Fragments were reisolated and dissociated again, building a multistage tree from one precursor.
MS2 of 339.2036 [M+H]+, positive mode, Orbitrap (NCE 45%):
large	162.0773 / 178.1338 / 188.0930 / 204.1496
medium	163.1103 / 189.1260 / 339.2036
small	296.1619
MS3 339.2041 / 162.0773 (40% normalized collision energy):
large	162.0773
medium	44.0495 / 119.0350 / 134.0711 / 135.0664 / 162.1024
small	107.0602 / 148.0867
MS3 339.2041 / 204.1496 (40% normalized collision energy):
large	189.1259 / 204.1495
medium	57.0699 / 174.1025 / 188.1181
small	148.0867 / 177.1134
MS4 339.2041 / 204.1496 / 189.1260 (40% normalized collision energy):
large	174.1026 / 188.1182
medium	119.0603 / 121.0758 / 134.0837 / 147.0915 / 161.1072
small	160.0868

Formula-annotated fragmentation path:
C17H23N8+, minus C10H15N3 gives C7H8N5+
C17H23N8+, minus C5H5N5 gives C12H18N3+, minus CH3 gives C11H15N3+
Formula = C17H22N8
Smiles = C(C)(C)(C)c1ccc(N2CCN(c3ncnc4[nH]ncc34)CC2)nn1
